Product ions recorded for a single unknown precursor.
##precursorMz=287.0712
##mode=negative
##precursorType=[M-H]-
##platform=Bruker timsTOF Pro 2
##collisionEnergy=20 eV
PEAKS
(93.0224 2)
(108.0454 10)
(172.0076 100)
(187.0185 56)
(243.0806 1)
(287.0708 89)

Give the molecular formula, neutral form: C11H16N2O5S. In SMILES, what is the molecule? COc1cncc(S(=O)(=O)NC(C(=O)O)C(C)C)c1.
